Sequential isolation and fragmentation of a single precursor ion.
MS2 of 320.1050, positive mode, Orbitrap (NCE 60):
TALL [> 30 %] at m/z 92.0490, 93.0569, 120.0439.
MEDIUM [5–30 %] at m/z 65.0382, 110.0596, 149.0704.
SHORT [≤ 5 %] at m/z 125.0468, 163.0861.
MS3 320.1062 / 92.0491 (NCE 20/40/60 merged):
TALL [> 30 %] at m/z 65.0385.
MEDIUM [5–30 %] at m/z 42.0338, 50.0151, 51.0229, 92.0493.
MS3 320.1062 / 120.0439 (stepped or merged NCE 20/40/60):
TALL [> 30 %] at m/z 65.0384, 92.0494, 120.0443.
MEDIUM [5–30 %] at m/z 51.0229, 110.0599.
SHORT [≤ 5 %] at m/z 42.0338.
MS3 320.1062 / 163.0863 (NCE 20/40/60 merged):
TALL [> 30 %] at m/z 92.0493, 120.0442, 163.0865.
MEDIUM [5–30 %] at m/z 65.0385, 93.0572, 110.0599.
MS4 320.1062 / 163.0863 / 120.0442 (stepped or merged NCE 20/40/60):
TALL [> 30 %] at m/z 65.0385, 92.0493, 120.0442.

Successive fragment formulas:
C15H18N3O3S+, minus C9H12N2O3S gives C6H6N+
C15H18N3O3S+, minus C8H12N2O2S gives C7H6NO+
C15H18N3O3S+, minus C6H7NO2S gives C9H11N2O+, minus C2H5N gives C7H6NO+
1. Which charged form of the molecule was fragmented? [M+H]+
2. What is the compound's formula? C15H17N3O3S
3. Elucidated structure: O=S(=O)(NCCNC(=O)c1ccc(C)nc1)c1ccccc1
